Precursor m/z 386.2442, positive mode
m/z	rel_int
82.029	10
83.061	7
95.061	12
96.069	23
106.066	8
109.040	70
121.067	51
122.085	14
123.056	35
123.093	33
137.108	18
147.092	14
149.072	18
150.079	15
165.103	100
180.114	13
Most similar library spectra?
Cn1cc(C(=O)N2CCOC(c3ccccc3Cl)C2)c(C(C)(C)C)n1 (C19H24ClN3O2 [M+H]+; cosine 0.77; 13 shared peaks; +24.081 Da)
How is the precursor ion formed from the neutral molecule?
[M+H]+
neutral_monoisotopic_mass:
385.2365
Composition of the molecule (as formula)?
C22H31N3O3
Q: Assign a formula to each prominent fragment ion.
165.103 C9H13N2O+, 123.093 C7H11N2+, 123.056 C6H7N2O+, 121.067 C8H9O+, 109.040 C5H5N2O+
Output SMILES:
COc1ccc(C2(CNC(=O)c3cn(C)nc3C(C)(C)C)CCOCC2)cc1
Chemical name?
3-tert-butyl-N-{[4-(4-methoxyphenyl)oxan-4-yl]methyl}-1-methyl-1H-pyrazole-4-carboxamide
Instrument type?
Bruker timsTOF Pro 2
CE:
60 eV
Collision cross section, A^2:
200.6
